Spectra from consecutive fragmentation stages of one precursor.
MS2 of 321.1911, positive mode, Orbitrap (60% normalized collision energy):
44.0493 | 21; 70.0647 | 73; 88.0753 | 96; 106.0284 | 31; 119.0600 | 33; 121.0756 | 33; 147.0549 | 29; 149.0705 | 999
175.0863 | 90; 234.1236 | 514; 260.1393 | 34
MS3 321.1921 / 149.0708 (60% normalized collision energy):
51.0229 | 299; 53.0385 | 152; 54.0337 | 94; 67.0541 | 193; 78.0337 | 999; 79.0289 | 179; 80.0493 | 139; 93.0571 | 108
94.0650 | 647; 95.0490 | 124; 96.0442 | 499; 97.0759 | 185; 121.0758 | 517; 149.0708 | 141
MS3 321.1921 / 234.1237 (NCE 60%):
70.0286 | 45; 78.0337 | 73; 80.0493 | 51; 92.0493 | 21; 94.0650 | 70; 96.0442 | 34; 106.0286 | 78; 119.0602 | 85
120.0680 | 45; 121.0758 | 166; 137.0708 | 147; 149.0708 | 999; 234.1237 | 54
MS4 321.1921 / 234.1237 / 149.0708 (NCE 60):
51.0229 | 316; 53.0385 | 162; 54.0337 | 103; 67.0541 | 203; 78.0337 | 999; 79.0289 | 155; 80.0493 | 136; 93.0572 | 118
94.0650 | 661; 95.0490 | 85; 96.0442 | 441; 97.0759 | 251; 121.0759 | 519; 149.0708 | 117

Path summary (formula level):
C16H25N4O3+, minus C8H16N2O2 gives C8H9N2O+
C16H25N4O3+, minus C4H9NO gives C12H16N3O2+, minus C4H7NO gives C8H9N2O+
Question: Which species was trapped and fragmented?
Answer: [M+H]+
Question: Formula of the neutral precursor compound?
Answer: C16H24N4O3
Question: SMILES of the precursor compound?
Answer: O=C(c1ccc(N2CCN(CCO)CC2)nc1)N1CCOCC1
